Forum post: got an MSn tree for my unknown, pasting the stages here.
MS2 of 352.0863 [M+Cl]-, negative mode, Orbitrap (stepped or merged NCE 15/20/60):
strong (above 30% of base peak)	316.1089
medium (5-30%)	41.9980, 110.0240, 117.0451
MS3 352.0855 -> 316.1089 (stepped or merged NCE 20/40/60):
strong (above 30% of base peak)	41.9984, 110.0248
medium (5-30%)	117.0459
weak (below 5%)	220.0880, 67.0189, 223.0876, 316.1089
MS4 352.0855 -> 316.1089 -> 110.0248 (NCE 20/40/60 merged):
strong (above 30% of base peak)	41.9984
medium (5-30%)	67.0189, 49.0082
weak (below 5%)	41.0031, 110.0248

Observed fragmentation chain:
C19H15ClN3O2- -(ClH)-> C19H14N3O2- -(C14H10N2)-> C5H4NO2-
FORMULA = C19H15N3O2
SMILES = O=C(NC(c1ccccc1)c1nc2ccccc2[nH]1)c1ccco1
